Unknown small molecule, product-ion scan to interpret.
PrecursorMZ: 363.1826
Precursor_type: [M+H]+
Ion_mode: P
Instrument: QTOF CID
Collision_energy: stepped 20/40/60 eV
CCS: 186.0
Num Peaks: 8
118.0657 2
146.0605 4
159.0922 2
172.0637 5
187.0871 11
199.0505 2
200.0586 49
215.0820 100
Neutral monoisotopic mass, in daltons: 362.1743. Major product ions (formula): 215.0820 C12H11N2O2+; 200.0586 C11H8N2O2+; 187.0871 C11H11N2O+. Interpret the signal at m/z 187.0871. C11H11N2O+. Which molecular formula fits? C21H22N4O2. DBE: 13. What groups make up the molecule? amide, methoxy, aniline nitrogen, benzene ring, pyrazole. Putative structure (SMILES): COc1ccccc1-c1nn(C)cc1C(=O)N1CCN(C)c2ccccc21.
